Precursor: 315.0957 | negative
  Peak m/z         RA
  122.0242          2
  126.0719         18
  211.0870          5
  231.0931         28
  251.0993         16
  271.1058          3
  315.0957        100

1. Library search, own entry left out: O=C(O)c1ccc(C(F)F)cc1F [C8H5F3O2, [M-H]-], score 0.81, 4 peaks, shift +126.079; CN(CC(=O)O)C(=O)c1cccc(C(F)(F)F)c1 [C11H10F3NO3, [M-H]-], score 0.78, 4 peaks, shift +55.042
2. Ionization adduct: [M-H]-
3. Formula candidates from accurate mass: C12H12N8O3 (-0.8 ppm), C14H15F3N2O3 (-1.6 ppm), C9H21FN4O3S2 (-3.0 ppm), C16H19ClF2O2 (-3.8 ppm), C9H13FN8O4 (-4.4 ppm); 32 CHNOPSFCl formulas within 5 ppm
4. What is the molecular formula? C14H15F3N2O3
5. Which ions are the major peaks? 251.0993 C13H13F2N2O-, 231.0931 C13H12FN2O-, 126.0719 C7H9FN-
6. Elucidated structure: CC1(C)C(C(F)(F)F)CCN1C(=O)c1ccnc(C(=O)O)c1
7. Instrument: Orbitrap ID-X
8. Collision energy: 20% (normalized)
